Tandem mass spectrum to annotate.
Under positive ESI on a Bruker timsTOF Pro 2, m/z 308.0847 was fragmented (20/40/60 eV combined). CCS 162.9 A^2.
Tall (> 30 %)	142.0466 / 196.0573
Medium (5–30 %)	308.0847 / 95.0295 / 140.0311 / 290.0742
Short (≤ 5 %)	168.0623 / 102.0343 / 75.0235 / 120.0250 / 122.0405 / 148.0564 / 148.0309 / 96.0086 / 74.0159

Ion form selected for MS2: [M+H]+
Neutral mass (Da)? 307.0768
Which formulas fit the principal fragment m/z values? 196.0573 C10H8F2NO+, 142.0466 C7H6F2N+, 95.0295 C6H4F+
What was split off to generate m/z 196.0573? C4H4N2O2
Which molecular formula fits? C14H11F2N3O3
Unsaturation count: 10
Tentative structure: O=C(NC1CCN(c2c(F)cccc2F)C1=O)c1ccon1
